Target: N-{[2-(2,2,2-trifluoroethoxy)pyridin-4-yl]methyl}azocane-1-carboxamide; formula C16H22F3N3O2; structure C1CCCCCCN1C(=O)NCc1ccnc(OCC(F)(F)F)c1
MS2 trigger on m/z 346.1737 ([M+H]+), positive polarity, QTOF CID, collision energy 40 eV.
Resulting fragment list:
abundant [above 30% of base peak]: 233.054
less abundant [5-30%]: 114.129; 133.040; 213.048
low abundance [below 5%]: 140.108; 205.059; 346.174
CCS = 180.7
